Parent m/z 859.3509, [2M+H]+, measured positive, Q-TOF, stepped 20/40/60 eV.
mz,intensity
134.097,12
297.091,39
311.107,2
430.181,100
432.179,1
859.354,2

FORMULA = C22H27N3O4S
SMILES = CN1CCN(C(=O)c2ccc(S(=O)(=O)CC(=O)N(C)C)cc2)C(c2ccccc2)C1
NAME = N,N-dimethyl-2-[4-(4-methyl-2-phenylpiperazine-1-carbonyl)benzenesulfonyl]acetamide
